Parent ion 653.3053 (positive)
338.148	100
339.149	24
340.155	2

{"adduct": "[2M+Na]+", "formula": "C17H21N3O3", "fragments": "338.148 C17H21N3NaO3+", "instrument": "Bruker timsTOF Pro 2", "collision_energy": "20 eV", "ccs": "247.4"}
